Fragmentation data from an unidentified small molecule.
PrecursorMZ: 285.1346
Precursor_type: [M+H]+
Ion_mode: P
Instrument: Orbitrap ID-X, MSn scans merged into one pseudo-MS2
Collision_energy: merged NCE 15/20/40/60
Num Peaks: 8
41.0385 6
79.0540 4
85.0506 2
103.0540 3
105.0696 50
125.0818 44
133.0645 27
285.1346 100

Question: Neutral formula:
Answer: C15H16N4O2
Question: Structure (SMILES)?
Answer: O=C(Nc1nncn1C1CC1)C1CCOc2ccccc21
